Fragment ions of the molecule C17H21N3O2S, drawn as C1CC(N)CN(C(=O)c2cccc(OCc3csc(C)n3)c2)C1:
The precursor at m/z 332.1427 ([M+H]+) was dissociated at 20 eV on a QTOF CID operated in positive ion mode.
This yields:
TALL | 232.043 [C12H10NO2S+] 315.117 [C17H19N2O2S+] 332.143 [C17H22N3O2S+]
MEDIUM | 112.022 [C5H6NS+] 204.103 [C12H14NO2+]
CCS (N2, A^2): 177.7
